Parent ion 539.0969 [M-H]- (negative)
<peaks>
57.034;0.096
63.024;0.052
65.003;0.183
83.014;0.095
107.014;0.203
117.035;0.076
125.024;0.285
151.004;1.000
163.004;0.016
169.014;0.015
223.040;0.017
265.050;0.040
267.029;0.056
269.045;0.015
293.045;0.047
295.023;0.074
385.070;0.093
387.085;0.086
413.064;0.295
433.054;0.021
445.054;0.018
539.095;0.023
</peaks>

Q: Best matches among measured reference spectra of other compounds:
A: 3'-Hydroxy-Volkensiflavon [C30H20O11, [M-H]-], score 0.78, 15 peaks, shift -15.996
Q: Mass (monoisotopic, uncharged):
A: 540.1056
Q: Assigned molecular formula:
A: C30H20O10
Q: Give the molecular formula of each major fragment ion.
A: 413.064 C24H13O7-; 385.070 C23H13O6-; 151.004 C7H3O4-; 125.024 C6H5O3-; 107.014 C6H3O2-
Q: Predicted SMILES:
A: O=C1c2c(O)cc(O)cc2OC(c2ccc(O)cc2)C1c1c(O)cc(O)c2c(=O)cc(-c3ccc(O)cc3)oc12
Q: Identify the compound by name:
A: Volkensiflavone
Q: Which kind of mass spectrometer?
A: Orbitrap ID-X
Q: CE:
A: stepped or merged NCE 20/30/60
